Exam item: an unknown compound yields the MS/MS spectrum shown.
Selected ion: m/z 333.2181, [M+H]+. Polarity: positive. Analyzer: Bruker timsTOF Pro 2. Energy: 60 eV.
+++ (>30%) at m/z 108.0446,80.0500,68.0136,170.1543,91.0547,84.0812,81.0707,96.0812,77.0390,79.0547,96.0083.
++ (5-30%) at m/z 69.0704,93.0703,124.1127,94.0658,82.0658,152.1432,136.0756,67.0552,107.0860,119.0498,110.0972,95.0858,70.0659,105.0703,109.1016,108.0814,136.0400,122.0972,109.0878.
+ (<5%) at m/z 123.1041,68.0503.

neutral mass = 332.2100
precursor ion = C19H29N2O3+
fragments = 108.0446 C6H6NO+; 80.0500 C5H6N+; 68.0136 C3H2NO+
diagnostic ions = 84.0812 = tetrahydropyridinium (piperidine type)
formula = C19H28N2O3
rdbe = 7
groups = amide; piperidine
smiles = O=C(c1conc1C1CCCC1)N1CCCC(C2CCOCC2)C1
name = 1-(3-cyclopentyl-1,2-oxazole-4-carbonyl)-3-(oxan-4-yl)piperidine
